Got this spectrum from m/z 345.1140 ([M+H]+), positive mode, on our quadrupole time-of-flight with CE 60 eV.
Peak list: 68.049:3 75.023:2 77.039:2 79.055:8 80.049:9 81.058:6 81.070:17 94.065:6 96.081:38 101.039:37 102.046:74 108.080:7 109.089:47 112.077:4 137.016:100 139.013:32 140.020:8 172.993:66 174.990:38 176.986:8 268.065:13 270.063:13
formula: C16H22Cl2N2O2
rdbe: 6
groups: amide; alcohol; tertiary amine; benzene ring; piperidine; aryl chloride
smiles: CNC(=O)CC1(O)CCCN(CCc2cc(Cl)cc(Cl)c2)C1
